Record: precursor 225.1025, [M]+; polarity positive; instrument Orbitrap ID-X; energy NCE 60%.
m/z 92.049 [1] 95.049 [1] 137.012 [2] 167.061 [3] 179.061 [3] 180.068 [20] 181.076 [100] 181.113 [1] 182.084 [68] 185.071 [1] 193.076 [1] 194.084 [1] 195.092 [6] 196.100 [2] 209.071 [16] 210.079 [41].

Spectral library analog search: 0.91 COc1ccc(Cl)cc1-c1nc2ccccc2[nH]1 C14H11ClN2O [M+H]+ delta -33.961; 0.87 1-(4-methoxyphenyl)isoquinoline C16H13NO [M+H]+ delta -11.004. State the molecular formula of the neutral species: C14H13N2O+. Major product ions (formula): 210.079 C13H10N2O+, 209.071 C13H9N2O+, 195.092 C13H11N2+, 182.084 C12H10N2+, 181.076 C12H9N2+, 180.068 C12H8N2+, 179.061 C12H7N2+, 167.061 C11H7N2+. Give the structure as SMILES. COc1cccc2c1nc1ccccc1[n+]2C. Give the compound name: 1-methoxy-5-methylphenazin-5-ium.
